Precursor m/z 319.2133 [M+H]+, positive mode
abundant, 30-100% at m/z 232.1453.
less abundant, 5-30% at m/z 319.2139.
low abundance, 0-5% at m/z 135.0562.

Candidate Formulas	C17H26N4O2 (+1.4 ppm), C15H31N2O3P (-3.8 ppm), C12H27ClN8 (+4.1 ppm), C14H30N4O2S (-9.2 ppm); 15 CHNOPSFCl formulas within 10 ppm
Formula	C17H26N4O2
Smiles	CNc1ccc(C(=O)N2CCCCC2CN2CCOCC2)cn1
Instrument	Bruker timsTOF Pro 2
Collision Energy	20 eV
Ccs	178.2
